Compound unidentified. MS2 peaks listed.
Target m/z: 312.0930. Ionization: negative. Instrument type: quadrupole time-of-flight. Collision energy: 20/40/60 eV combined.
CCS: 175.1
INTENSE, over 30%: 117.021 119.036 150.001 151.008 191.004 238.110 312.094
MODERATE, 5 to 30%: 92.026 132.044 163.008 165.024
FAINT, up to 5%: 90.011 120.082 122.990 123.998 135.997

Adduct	[M-H]-
Formula	C15H15N5OS
Groups	amide, thioether, benzene ring, imidazole, pyrimidine
Smiles	Cc1cc(C)cc(NC(=O)CSc2ncnc3nc[nH]c23)c1
Name	N-(3,5-dimethylphenyl)-2-(7H-purin-6-ylsulfanyl)acetamide
